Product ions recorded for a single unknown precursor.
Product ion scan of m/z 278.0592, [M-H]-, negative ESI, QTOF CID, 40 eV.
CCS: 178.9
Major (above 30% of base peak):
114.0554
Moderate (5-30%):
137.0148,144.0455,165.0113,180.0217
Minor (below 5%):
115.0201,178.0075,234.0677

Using [M-H]-, the arithmetic 278.0592 + 1.0073 gives 279.0665 Da for M.
Of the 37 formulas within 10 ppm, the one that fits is C14H14ClNO3 (+0.9 ppm, RDBE 8).
Consistent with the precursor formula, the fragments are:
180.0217 C9H7ClNO-, loss of C5H6O2
165.0113 C9H6ClO-, loss of C5H7NO2
144.0455 C9H6NO-, loss of C5H7ClO2
137.0148 C8H6Cl-, loss of C6H7NO3
114.0554 C5H8NO2-, loss of C9H5ClO
These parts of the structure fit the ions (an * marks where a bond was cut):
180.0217 *N(*)C(=O)C1Cc2ccc(Cl)cc21
165.0113 *C(=O)C1Cc2ccc(Cl)cc21
137.0148 *C1Cc2ccc(Cl)cc21
114.0554 *N1CCC(C(=O)O)C1
The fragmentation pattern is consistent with O=C(O)C1CCN(C(=O)C2Cc3ccc(Cl)cc32)C1, formula C14H14ClNO3.
